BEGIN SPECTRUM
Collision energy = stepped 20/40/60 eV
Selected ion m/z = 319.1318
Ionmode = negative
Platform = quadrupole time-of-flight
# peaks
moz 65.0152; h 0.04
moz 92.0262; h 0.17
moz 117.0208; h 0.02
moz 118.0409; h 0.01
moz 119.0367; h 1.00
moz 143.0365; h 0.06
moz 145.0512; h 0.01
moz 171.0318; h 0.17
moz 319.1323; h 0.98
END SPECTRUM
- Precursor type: [M-H]-
- Candidate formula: C17H16N6O
- Identify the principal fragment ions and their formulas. 171.0318 C8H3N4O-; 143.0365 C7H3N4-; 119.0367 C5H3N4-; 92.0262 C4H2N3-
- Annotation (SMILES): N#Cc1cnc(NC2CC(=O)N(C3CC3)C2c2cccnc2)cn1
